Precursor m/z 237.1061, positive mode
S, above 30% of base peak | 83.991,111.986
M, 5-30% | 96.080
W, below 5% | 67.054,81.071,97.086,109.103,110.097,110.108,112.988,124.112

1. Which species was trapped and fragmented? [M+H-CH3OH]+
2. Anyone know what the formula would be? C13H20N2O2S
3. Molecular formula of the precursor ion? C12H17N2OS+
4. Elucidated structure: CCCC1(COC)CCCN1C(=O)c1cscn1
5. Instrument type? Bruker timsTOF Pro 2
6. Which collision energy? 40 eV
7. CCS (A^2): 151.1
